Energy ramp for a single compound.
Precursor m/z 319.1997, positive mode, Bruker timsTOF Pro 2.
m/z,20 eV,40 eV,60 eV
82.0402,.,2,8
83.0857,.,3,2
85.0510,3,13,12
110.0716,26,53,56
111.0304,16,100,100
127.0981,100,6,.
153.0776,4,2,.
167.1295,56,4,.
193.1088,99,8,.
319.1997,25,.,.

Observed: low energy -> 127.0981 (C5H11N4+) base peak; high energy -> 111.0304 (C3H3N4O+) base peak.
Q: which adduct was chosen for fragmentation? [M+H]+
Dominant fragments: 193.1088 C9H13N4O+; 167.1295 C8H15N4+; 127.0981 C5H11N4+; 111.0304 C3H3N4O+; 110.0716 C5H8N3+; 85.0510 C2H5N4+
Which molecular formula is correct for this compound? C14H22N8O
Putative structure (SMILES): O=C(NCCCc1nc[nH]n1)Nc1ncn(C2CCCCC2)n1
